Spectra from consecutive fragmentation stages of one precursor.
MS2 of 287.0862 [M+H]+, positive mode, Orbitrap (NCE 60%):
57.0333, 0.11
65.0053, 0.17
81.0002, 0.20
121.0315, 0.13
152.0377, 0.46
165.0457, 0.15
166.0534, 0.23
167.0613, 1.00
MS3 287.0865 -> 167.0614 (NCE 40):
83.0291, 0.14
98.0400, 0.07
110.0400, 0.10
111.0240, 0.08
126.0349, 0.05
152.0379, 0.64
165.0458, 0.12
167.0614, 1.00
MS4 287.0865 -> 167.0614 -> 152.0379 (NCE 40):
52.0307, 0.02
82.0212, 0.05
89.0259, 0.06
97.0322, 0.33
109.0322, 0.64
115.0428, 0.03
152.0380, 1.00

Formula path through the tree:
C12H16FN2O3S+ -(C4H8O2S)-> C8H8FN2O+ -(CH3)-> C7H5FN2O+
Question: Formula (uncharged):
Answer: C12H15FN2O3S
Question: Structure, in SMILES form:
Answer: CC(CS(C)(=O)=O)N(C)c1nc2c(F)cccc2o1
